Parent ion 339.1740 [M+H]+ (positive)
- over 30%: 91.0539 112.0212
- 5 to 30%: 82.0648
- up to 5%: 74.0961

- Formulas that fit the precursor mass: C15H20F2N6O (+0.2 ppm), C17H26N2O3S (+0.9 ppm), C10H26N8OS2 (-1.1 ppm), C16H28ClFO4 (+2.1 ppm), C14H24F6O2 (-3.9 ppm); 23 CHNOPSFCl formulas within 5 ppm
- Which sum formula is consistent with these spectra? C17H26N2O3S
- Formula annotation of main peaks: 112.0212 C5H6NS+, 91.0539 C7H7+, 82.0648 C5H8N+, 74.0961 C4H12N+
- What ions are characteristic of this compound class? 91.0539 = benzyl/tropylium
- Notes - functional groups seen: amide; sulfonamide; benzene ring; piperidine
- Connectivity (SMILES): CCN(CC)C(=O)C1CCN(S(=O)(=O)Cc2ccccc2)CC1
- Instrument: Orbitrap ID-X
- Energy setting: NCE 60%
